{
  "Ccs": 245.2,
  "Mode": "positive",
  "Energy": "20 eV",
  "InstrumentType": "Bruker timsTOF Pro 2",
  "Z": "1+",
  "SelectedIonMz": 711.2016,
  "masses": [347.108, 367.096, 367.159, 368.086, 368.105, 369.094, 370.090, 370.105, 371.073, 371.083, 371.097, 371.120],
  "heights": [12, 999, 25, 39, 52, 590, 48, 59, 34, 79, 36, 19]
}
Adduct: [2M+Na]+
Formula: C16H22Cl2N2O2
